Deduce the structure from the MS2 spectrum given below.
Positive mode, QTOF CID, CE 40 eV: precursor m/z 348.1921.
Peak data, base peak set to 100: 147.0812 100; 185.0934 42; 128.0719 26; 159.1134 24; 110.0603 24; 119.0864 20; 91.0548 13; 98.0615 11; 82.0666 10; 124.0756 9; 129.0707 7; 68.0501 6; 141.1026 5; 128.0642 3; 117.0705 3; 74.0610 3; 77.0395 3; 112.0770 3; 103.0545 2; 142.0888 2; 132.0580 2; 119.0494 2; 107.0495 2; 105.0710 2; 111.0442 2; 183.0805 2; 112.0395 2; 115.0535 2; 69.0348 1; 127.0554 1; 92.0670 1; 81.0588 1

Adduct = [M+H]+
Formula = C18H25N3O4
Smiles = N(Cc1ccc2c(c1)CCOC2)C(=O)N1CC(O)C(CC(=O)NC)C1
